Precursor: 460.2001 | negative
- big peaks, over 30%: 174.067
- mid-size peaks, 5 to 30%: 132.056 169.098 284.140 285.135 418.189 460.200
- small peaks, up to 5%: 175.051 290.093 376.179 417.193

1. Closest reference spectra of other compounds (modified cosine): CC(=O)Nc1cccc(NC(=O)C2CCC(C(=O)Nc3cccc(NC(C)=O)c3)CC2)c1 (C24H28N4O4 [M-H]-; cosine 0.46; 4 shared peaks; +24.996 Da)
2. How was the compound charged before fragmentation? [M-H]-
3. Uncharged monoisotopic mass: 461.2063
4. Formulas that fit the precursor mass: C21H34F2N3O2PS (-0.8 ppm), C25H27N5O4 (+2.3 ppm), C24H38Cl2FNS (-2.7 ppm), C21H32FNO9 (+2.7 ppm), C17H29ClF5N7 (-4.2 ppm); 78 CHNOPSFCl formulas within 5 ppm
5. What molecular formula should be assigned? C25H27N5O4
6. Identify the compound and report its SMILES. CC(=O)Nc1ccc(CC(=O)N2CCCC(c3nc(-c4ccc(NC(C)=O)cc4)no3)C2)cc1
7. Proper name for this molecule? N-[4-(5-{1-[2-(4-ACETAMIDOPHENYL)ACETYL]PIPERIDIN-3-YL}-1,2,4-OXADIAZOL-3-YL)PHENYL]ACETAMIDE
8. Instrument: Orbitrap ID-X
9. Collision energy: NCE 20
